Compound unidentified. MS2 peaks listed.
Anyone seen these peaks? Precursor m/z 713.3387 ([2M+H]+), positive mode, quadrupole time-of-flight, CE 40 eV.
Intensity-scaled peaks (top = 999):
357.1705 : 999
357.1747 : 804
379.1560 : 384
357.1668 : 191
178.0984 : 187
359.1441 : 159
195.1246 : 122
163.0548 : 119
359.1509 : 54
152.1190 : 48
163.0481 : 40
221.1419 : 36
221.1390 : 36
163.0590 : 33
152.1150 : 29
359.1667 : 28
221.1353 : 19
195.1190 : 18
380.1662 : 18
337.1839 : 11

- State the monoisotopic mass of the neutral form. 356.1649
- Elemental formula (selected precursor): C38H43F2N8O4+
- Which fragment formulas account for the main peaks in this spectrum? 221.1390 C11H17N4O+, 163.0548 C10H8FO+
- Propose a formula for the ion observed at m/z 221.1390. C11H17N4O+
- Empirical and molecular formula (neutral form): C19H21FN4O2
- Predicted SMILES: CC(NC(=O)N1CCCc2c(cnn2C)C1)c1cc2cc(F)ccc2o1
